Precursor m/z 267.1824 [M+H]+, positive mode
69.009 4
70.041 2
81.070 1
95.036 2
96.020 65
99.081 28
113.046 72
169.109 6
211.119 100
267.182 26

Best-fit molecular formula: C13H22N4O2. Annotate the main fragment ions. 211.119 C9H15N4O2+; 113.046 C3H5N4O+; 96.020 C3H2N3O+. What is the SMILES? CC1(NC(=O)c2ncn(C(C)(C)C)n2)CCCOC1. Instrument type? Bruker timsTOF Pro 2. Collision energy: stepped 20/40/60 eV. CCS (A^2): 166.3.
